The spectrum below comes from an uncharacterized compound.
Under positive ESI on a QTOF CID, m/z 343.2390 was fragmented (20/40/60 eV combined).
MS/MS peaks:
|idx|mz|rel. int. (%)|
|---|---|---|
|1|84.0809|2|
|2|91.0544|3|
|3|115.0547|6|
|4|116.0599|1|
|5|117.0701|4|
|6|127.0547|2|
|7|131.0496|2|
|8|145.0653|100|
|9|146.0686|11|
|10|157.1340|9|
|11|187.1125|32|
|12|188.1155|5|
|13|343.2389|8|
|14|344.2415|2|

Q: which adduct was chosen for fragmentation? [M+H]+. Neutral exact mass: 342.2307. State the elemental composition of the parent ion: C21H31N2O2+. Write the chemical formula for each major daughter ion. 187.1125 C13H15O+; 157.1340 C8H17N2O+; 145.0653 C10H9O+; 117.0701 C9H9+; 115.0547 C9H7+. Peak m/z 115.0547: C9H7+. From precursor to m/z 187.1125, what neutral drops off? C8H16N2O. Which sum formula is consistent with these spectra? C21H30N2O2. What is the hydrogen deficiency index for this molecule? 8. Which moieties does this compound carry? amide; tertiary amine; benzene ring; piperidine; furan. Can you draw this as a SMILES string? CCCCc1oc2ccccc2c1CN1CCC(N(C)C(C)=O)CC1.
